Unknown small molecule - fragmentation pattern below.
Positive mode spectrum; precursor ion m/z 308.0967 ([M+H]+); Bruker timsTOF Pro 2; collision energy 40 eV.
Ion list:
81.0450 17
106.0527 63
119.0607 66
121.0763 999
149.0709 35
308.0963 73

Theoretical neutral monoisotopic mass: 307.0888. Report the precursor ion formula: C15H16ClFN3O+. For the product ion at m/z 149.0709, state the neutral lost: C7H7ClFN. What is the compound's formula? C15H15ClFN3O. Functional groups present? amide, benzene ring, imidazole, aryl fluoride, aryl chloride. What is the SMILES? CN(C(=O)C1CCn2ccnc2C1)c1ccc(F)c(Cl)c1.
